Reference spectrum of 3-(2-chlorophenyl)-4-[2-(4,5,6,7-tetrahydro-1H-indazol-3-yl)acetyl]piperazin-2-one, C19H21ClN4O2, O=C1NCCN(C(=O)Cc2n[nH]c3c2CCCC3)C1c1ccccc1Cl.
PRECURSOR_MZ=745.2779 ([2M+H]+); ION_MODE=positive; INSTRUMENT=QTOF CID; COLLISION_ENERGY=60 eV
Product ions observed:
135.0936 38
163.0868 78
205.1455 100
206.1314 85
373.1425 56
CCS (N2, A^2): 264.6
